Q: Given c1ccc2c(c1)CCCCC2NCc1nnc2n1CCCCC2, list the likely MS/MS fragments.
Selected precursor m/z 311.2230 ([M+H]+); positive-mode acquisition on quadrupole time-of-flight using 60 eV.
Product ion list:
(83.0490 16) (C3H5N3+),(91.0552 34) (C7H7+),(96.0566 46) (C4H6N3+),(96.0818 13) (C6H10N+),(103.0551 5) (C8H7+),(105.0708 23) (C8H9+),(115.0556 19) (C9H7+),(116.0625 11) (C9H8+),(117.0708 41) (C9H9+),(128.0628 8) (C10H8+)
(129.0702 11) (C10H9+),(130.0783 22) (C10H10+),(138.1037 100) (C7H12N3+),(143.0867 6) (C11H11+),(145.1022 30) (C11H13+),(150.1031 45) (C8H12N3+)
Collision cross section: 173.5
